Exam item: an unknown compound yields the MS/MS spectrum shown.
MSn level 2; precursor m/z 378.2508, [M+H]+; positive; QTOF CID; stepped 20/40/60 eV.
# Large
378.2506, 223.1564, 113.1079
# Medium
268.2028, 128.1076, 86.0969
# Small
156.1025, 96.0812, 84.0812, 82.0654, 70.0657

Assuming [M+H]+, subtracting the adduct gives 378.2508 - 1.0073 = 377.2435 Da for the neutral.
My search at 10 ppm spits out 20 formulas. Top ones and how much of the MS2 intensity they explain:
C16H32FN5O4 -0.8 ppm, 100%
C17H36N3O4P -2.2 ppm, 100%
C19H31N5O3 +2.2 ppm, 100%
Rather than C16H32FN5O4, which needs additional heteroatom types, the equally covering C19H31N5O3 is selected (+2.2 ppm, RDBE 7).
The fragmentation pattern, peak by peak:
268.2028 C14H26N3O2+, loss of C5H6N2O
223.1564 C11H19N4O+, loss of C8H13NO2
128.1076 C7H14NO+, loss of C12H18N4O2
113.1079 C6H13N2+, loss of C13H19N3O3
86.0969 C5H12N+, loss of C14H20N4O3; leucine/isoleucine immonium
Formula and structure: C19H31N5O3; CC(=O)NC(CC(C)C)C(=O)N1CCCN(Cc2noc(C3CC3)n2)CC1
